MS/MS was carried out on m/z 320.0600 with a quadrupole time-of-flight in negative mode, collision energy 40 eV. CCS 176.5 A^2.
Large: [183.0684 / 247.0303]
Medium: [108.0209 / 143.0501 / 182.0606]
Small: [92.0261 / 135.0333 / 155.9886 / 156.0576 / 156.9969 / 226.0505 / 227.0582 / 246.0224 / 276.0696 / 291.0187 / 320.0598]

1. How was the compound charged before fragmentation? [M-H]-
2. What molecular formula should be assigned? C15H15NO5S
3. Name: 4-(4-ethoxybenzenesulfonamido)benzoic acid
4. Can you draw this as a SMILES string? CCOc1ccc(S(=O)(=O)Nc2ccc(C(=O)O)cc2)cc1
